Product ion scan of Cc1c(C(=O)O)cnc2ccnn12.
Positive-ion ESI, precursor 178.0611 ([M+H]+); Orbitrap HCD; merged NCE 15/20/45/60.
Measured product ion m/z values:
above 30% of base peak:
178.0609 [C8H8N3O2+]
5-30%:
78.0335, 86.0032, 94.0396, 105.0443, 106.9999, 132.0553 [C7H6N3+], 160.0504 [C8H6N3O+]
below 5%:
51.0227, 54.0336, 66.0335, 67.0175, 67.0287, 94.0284, 150.0659 [C7H8N3O+]
